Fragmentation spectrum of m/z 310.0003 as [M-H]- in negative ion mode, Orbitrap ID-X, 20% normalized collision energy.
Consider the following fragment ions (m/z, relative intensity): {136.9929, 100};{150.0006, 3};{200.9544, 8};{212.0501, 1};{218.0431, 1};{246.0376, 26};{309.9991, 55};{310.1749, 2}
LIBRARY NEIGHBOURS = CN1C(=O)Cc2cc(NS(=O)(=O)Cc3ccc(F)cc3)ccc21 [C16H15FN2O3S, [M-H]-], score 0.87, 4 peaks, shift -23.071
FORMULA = C13H10FNO3S2
FRAGMENTS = 246.0376 C13H9FNOS-; 200.9544 C6H3NO3S2-; 136.9929 C6H3NOS-
NEUTRAL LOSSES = O2S (sulfur dioxide) to 246.0376
SMILES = O=C1CS(=O)(=O)N(Cc2cccc(F)c2)c2ccsc21
